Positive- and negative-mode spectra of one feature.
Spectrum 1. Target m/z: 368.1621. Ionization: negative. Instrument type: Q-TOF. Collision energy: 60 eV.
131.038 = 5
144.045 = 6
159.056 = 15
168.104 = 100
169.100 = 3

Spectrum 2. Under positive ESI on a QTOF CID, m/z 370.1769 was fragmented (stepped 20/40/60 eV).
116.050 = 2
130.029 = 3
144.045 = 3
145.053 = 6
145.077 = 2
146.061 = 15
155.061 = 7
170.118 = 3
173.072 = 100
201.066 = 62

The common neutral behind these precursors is 369.1694 from 368.1621 as [M-H]-, 369.1696 from 370.1769 as [M+H]+.
FORMULA: C20H23N3O4
FRAGMENTS: from the [M+H]+ precursor, 201.066 C11H9N2O2+, 173.072 C10H9N2O+, 155.061 C10H7N2+, 144.045 C9H6NO+
SMILES: Cc1nn(CC(=O)N2C(C(=O)O)CC3CCCCC32)c(=O)c2ccccc12
